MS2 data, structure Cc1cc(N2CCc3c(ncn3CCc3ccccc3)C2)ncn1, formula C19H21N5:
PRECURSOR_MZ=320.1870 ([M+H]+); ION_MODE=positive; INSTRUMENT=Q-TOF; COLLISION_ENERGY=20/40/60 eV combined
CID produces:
77.0389 6 [C6H5+]; 79.0546 7 [C6H7+]; 95.0608 8 [C5H7N2+]; 103.0547 6 [C8H7+]; 105.0704 43 [C8H9+]; 122.0719 85 [C6H8N3+]; 199.1236 26 [C13H15N2+]; 320.1875 100 [C19H22N5+]
